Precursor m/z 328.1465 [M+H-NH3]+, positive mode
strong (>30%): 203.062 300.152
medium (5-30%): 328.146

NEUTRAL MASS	344.1649
FORMULA	C18H21FN4O2
NEUTRAL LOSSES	CO (carbon monoxide) to 300.152
SMILES	CN(C(=O)c1cc(-c2ccc(F)cc2)n(C)n1)C1(C(N)=O)CCCC1
INSTRUMENT	Bruker timsTOF Pro 2
COLLISION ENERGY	20 eV
CCS	177.6
